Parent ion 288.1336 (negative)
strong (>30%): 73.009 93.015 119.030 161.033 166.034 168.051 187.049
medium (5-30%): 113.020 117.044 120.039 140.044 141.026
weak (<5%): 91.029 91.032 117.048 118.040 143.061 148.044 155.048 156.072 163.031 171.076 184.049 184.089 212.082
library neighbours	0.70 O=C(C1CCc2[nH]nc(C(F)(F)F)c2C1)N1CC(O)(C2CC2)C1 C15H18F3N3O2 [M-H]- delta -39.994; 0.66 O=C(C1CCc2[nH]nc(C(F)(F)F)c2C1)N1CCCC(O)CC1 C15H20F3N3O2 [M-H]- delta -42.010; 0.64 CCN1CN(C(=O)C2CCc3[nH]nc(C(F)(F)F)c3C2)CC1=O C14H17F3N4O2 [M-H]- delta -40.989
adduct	[M-H]-
neutral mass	289.1402
formula	C13H18F3N3O
rdbe	5
smiles	CC(C)N(C)C(=O)C1CCc2[nH]nc(C(F)(F)F)c2C1
instrument	Bruker timsTOF Pro 2
collision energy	60 eV
ccs	168.7
